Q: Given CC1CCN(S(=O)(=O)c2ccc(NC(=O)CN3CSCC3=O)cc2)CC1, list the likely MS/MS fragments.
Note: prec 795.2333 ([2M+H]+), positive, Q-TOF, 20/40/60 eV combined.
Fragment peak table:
strong (>30%): 144.0118 398.1201
medium (5-30%): 116.0165
weak (<5%): 88.0215
Collision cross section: 276.1
